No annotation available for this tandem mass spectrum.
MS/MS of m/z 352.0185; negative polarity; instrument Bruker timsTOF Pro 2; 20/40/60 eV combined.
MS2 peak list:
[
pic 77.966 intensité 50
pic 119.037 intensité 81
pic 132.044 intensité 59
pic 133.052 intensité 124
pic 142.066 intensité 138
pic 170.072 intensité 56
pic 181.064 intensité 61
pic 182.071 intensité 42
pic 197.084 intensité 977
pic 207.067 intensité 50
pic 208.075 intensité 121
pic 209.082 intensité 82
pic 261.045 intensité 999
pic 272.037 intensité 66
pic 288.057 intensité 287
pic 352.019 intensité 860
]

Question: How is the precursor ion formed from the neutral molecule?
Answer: [M-H]-
Question: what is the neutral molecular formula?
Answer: C12H11N5O4S2
Question: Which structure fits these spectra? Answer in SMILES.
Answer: NS(=O)(=O)c1ccc(S(=O)(=O)Nc2ccc3nncn3c2)cc1
